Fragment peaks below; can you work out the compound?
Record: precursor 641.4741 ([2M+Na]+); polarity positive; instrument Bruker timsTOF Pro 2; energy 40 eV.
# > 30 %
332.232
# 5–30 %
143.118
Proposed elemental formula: C17H31N3O2. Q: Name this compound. 1-[(2R)-1-cyclohexylpropan-2-yl]-3-(1-propanoylpyrrolidin-3-yl)urea. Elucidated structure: CCC(=O)N1CCC(NC(=O)NC(C)CC2CCCCC2)C1.
